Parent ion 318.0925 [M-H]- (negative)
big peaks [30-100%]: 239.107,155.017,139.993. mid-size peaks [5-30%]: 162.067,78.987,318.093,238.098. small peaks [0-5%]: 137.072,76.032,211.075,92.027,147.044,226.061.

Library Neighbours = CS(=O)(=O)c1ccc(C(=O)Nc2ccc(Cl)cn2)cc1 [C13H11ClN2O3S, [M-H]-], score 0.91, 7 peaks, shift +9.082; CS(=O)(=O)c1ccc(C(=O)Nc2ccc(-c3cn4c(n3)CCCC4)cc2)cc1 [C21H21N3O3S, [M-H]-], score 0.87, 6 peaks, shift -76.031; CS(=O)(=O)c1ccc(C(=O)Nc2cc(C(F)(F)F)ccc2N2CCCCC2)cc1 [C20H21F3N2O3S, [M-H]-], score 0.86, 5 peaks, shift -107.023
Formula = C15H17N3O3S
Smiles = CCc1cc(NC(=O)c2ccc(S(C)(=O)=O)cc2)nc(C)n1
Instrument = Bruker timsTOF Pro 2
Collision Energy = 40 eV
Ccs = 183.3
